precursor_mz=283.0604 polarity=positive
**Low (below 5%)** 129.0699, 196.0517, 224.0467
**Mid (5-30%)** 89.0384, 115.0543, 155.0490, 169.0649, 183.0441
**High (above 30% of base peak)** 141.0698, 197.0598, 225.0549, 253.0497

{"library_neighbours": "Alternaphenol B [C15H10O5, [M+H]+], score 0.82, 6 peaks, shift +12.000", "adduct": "[M+H]+", "formula": "C16H10O5", "smiles": "O=c1c(-c2ccc3c(c2)OCO3)coc2cc(O)ccc12", "name": "Pseudobaptigenin", "main_family": "Fabaceae", "instrument": "Orbitrap ID-X", "collision_energy": "NCE 60%"}
